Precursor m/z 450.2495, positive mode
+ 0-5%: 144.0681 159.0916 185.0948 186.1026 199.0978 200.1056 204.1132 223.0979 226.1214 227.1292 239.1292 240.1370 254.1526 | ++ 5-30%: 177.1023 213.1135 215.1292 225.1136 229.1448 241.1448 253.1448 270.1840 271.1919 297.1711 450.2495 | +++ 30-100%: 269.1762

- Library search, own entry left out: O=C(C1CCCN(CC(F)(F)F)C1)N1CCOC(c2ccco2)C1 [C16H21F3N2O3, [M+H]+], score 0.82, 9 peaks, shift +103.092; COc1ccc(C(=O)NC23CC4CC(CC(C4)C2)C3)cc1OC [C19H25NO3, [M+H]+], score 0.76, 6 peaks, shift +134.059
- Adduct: [M+H]+
- Monoisotopic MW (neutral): 449.2427
- Possible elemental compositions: C25H31N5O3 (-1.0 ppm), C24H39Cl2F2N (-1.2 ppm), C16H33FN9O3P (-1.3 ppm), C25H34ClF2N3 (+2.9 ppm); 48 CHNOPSFCl formulas within 5 ppm
- Deduce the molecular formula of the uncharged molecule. C25H31N5O3
- Determine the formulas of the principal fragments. 297.1711 C17H21N4O+, 271.1919 C16H23N4+, 269.1762 C16H21N4+, 241.1448 C14H17N4+, 229.1448 C13H17N4+, 215.1292 C12H15N4+, 213.1135 C12H13N4+, 177.1023 C10H13N2O+
- IHD? 13
- Chemical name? 1-{2,3-DIETHYLPYRIDO[2,3-B]PYRAZIN-7-YL}-N-(2,4-DIMETHOXYPHENYL)PIPERIDINE-3-CARBOXAMIDE
- Propose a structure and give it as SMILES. O=C(Nc1ccc(OC)cc1OC)C1CCCN(c2cnc3nc(CC)c(CC)nc3c2)C1
- Instrument: Orbitrap ID-X, MSn scans merged into one pseudo-MS2
- CE: merged NCE 20/40/45/60
